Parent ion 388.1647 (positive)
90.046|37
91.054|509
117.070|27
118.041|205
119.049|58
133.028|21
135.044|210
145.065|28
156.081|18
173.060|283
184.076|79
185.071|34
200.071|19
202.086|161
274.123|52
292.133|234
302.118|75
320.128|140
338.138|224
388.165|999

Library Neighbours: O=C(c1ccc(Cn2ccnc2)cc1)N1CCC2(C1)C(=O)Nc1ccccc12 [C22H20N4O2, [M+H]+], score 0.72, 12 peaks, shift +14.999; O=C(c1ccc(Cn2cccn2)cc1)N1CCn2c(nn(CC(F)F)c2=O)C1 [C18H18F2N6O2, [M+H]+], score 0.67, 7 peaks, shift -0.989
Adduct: [M+H]+
Neutral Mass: 387.1583
Candidate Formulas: C13H27F2N5O2S2 (0.0 ppm), C10H26ClN9O3S (+1.7 ppm), C23H21N3O3 (-2.2 ppm), C14H23FN7O3P (-2.5 ppm), C12H26FN5O6S (-3.5 ppm); 50 CHNOPSFCl formulas within 5 ppm
Formula: C23H21N3O3
Groups: lactone, amide, benzene ring, piperidine, imidazole
Smiles: c1cccc2c1C1(CCCN(C(=O)c3ccc(Cn4ccnc4)cc3)C1)OC2=O
Instrument: Orbitrap ID-X
Collision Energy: merged NCE 20/45/60
